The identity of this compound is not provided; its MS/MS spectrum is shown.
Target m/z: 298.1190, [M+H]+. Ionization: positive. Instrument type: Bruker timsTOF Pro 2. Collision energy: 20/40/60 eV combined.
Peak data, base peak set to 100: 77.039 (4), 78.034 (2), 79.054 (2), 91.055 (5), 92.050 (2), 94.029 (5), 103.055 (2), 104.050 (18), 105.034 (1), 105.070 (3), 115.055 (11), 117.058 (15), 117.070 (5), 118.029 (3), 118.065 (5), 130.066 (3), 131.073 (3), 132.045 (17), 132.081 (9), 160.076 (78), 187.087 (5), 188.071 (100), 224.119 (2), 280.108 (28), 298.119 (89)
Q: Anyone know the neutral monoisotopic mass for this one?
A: 297.1113
Q: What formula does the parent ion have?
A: C16H16N3O3+
Q: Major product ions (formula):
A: 280.108 C16H14N3O2+, 188.071 C11H10NO2+, 160.076 C10H10NO+, 132.045 C8H6NO+, 104.050 C7H6N+
Q: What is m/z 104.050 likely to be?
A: C7H6N+
Q: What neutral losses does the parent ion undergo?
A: H2O (water) to 280.108
Q: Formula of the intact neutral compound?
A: C16H15N3O3
Q: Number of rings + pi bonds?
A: 11
Q: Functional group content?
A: amide, lactam, phenol, benzene ring, pyridine
Q: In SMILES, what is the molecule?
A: O=C(Nc1ncccc1O)c1cccc(N2CCCC2=O)c1
